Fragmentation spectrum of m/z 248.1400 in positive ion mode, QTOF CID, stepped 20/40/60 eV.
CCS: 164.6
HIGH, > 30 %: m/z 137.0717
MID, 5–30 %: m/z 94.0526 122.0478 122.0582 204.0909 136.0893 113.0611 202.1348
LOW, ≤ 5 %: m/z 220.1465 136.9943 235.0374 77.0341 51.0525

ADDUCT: [M+H-H2O]+
NEUTRAL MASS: 265.1426
FRAGMENTS: 137.0717 C7H9N2O+, 122.0478 C6H6N2O+, 94.0526 C5H6N2+
FORMULA: C13H19N3O3
GROUPS: carboxylic acid; amide; pyrazole
SMILES: CC(C)c1cc(C(=O)NCC2(C(=O)O)CCC2)n[nH]1
NAME: 1-({[5-(propan-2-yl)-1H-pyrazol-3-yl]formamido}methyl)cyclobutane-1-carboxylic acid
